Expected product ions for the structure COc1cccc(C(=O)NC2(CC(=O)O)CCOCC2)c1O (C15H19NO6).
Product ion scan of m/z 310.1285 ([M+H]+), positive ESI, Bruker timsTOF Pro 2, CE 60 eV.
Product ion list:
<pre>
151.040 : 100
108.022 : 96
136.016 : 65
77.040 : 23
93.034 : 20
95.050 : 8
110.037 : 7
80.027 : 7
</pre>
Collision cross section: 167.5
